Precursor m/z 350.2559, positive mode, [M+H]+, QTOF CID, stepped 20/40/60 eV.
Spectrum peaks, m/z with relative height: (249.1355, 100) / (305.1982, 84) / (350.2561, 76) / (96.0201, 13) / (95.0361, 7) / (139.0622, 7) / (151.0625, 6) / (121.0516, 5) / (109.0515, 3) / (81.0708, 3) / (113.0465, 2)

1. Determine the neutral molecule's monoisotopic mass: 349.2478
2. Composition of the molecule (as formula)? C18H31N5O2
3. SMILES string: CN(C)CC1COC2(CCCC2)CN1C(=O)c1ncn(C(C)(C)C)n1
